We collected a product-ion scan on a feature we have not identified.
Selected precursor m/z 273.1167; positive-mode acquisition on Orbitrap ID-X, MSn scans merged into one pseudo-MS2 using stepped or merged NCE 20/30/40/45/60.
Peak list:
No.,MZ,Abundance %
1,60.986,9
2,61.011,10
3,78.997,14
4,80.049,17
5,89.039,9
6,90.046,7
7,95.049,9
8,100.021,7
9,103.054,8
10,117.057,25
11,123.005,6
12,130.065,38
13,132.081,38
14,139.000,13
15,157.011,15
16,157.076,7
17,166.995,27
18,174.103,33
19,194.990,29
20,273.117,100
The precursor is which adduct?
[M+H]+
Formula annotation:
C14H16N4S
Structural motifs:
pyridine; pyrrolidine
What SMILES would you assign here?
c1cncc(C2CCCN2c2nc(C3CC3)ns2)c1
